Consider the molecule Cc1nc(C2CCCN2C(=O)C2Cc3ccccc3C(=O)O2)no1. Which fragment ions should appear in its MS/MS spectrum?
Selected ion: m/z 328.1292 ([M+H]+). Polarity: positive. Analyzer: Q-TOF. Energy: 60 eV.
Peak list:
65.0388 35
70.0654 139
77.0387 68
91.0547 999
101.0391 32
103.0547 120
105.0338 38
119.0497 595
128.0499 44
129.0338 27
131.0495 84
133.0292 68
CCS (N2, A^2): 170.7
